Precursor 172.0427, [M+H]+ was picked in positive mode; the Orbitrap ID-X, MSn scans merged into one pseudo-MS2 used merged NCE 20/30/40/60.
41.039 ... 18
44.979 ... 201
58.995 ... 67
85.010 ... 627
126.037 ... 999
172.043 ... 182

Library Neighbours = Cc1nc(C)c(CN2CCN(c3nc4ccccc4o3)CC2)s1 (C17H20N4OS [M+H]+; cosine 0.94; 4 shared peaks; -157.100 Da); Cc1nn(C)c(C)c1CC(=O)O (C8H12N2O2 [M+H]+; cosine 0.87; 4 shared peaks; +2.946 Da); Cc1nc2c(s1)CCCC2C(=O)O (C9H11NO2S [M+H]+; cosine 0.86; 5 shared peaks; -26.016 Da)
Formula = C7H9NO2S
Fragments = 126.037 C6H8NS+
Smiles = Cc1nc(CC(=O)O)c(C)s1
